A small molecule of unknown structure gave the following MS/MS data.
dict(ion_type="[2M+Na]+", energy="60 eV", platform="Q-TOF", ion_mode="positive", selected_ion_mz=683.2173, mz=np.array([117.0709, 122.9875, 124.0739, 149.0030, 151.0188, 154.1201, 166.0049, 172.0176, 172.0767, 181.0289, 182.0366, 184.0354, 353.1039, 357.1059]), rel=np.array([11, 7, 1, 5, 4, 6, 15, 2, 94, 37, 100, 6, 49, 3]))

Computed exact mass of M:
330.1150
The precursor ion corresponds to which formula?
C32H36N8NaO4S2+
Major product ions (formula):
353.1039 C16H18N4NaO2S+; 182.0366 C5H9N3NaOS+; 166.0049 C4H5N3NaOS+
Looking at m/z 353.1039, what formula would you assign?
C16H18N4NaO2S+
Which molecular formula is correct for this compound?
C16H18N4O2S
Ring/double-bond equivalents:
10
Structural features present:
methoxy; thioether; benzene ring
What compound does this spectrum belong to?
4-(2-methoxyethyl)-3-{[1-(5-phenyl-1,3-oxazol-2-yl)ethyl]sulfanyl}-4H-1,2,4-triazole
Write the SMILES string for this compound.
COCCn1cnnc1SC(C)c1ncc(-c2ccccc2)o1
